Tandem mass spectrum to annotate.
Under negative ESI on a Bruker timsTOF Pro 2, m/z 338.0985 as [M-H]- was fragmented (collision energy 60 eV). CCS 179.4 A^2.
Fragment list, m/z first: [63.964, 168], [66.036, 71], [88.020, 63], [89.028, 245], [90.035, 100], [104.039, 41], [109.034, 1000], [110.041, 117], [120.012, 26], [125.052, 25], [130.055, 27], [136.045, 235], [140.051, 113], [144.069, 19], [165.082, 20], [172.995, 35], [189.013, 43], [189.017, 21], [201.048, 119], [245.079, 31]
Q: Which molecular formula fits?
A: C15H18FN3O3S
Q: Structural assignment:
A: CC(C)(C)NS(=O)(=O)c1cc(NC(=O)c2ccc[nH]2)ccc1F
